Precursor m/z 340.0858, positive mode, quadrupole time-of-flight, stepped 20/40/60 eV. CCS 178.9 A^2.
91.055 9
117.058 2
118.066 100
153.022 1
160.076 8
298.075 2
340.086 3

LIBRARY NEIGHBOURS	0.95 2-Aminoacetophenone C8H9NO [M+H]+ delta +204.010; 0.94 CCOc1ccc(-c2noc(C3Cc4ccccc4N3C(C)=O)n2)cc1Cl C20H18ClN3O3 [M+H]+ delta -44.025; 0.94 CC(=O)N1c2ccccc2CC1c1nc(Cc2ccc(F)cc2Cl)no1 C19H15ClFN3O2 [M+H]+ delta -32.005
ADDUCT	[M+H]+
CANDIDATE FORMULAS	C18H14ClN3O2 (+3.2 ppm), C16H10FN5O3 (+5.2 ppm), C8H20ClFN3O6P (+6.8 ppm), C13H16F3NO4S (+9.8 ppm); 88 CHNOPSFCl formulas within 10 ppm
FORMULA	C18H14ClN3O2
FRAGMENTS	160.076 C10H10NO+, 118.066 C8H8N+, 91.055 C7H7+
GROUPS	amide; benzene ring; aryl chloride
SMILES	n1c(-c2cccc(Cl)c2)noc1C1Cc2ccccc2N1C(C)=O
